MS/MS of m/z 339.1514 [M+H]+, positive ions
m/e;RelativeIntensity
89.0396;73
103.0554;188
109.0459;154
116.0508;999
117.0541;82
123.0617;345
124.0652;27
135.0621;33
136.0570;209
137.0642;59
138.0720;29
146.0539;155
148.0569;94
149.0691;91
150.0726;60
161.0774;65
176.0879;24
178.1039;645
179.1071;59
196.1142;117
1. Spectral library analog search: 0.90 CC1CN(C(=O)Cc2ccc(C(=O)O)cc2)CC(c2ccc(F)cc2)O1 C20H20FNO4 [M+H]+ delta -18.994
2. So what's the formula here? C20H19FN2O2
3. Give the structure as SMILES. CC1CN(C(=O)Cc2ccc(C#N)cc2)CC(c2ccc(F)cc2)O1
4. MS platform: Bruker timsTOF Pro 2
5. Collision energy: 40 eV
6. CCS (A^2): 190.3
